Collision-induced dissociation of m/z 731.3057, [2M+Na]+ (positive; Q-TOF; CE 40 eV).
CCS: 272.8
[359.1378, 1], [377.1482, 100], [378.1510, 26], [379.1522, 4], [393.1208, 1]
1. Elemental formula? C20H22N2O4
2. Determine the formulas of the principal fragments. 377.1482 C20H22N2NaO4+
